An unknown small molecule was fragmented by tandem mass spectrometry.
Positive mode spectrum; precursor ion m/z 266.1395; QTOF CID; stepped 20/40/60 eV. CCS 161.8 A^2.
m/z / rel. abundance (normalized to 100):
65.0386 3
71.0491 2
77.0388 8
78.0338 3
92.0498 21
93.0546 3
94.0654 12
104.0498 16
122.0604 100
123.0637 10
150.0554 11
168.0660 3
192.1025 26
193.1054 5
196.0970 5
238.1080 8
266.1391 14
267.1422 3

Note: [M+H]+ assumed; M = 266.1395 - 1.0073 = 265.1322 Da.
For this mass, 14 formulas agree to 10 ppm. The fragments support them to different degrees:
C14H19NO4 +3.1 ppm, 93%
C12H16FN5O -6.3 ppm, 70%
C7H16FN7O3 +8.9 ppm, 29%
C14H19NO4 was retained as the molecular formula: +3.1 ppm, RDBE 6, best fragment agreement.
Main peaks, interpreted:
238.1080 C12H16NO4+, loss of ethylene (C2H4)
192.1025 C11H14NO2+, loss of C3H6O2 (methyl acetate or propionic acid)
150.0554 C8H8NO2+, loss of C6H12O2
122.0604 C7H8NO+, loss of C7H12O3
104.0498 C7H6N+, loss of C7H14O4
94.0654 C6H8N+, loss of C8H12O4
92.0498 C6H6N+, loss of C8H14O4
The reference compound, CCOC(=O)COc1cccc(NC(=O)C(C)C)c1, has the formula C14H19NO4.
